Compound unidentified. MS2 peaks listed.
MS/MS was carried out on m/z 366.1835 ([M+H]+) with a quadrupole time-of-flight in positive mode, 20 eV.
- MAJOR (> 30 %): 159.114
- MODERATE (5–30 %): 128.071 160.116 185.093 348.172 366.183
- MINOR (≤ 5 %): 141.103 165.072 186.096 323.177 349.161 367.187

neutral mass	365.1751
precursor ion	C18H25FN3O4+
formula	C18H24FN3O4
groups	amide; alcohol; urea; benzene ring; pyrrolidine; aryl fluoride
smiles	N(Cc1cccc(OC2CC2)c1F)C(=O)N1CC(O)C(CC(=O)NC)C1
